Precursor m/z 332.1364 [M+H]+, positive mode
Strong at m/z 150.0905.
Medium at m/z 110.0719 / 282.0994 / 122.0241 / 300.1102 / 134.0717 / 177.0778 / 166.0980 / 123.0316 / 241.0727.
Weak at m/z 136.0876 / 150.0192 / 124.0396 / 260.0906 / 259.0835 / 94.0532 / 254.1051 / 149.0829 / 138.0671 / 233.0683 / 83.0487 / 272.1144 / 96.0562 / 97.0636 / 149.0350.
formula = C15H17N5O4
groups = carboxylic acid, amide, methoxy, pyridine
smiles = COCc1nc2n(n1)CCCC2NC(=O)c1ccc(C(=O)O)cn1
instrument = Bruker timsTOF Pro 2
collision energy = 40 eV
ccs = 179.7
